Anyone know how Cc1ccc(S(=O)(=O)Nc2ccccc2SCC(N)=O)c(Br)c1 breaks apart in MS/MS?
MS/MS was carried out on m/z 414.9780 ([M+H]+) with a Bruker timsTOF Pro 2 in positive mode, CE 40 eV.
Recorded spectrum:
[93.058,100] C6H7N+ | [165.025,40] | [132.045,14] | [168.965,12] C7H6Br+ | [136.023,8] C7H6NS+ | [137.031,7] C7H7NS+ | [182.052,7] C8H10N2OS+ | [124.022,5] C6H6NS+ | [120.045,5] | [138.038,4] C7H8NS+ | [149.073,3] | [90.047,3] C7H6+ | [196.972,3]
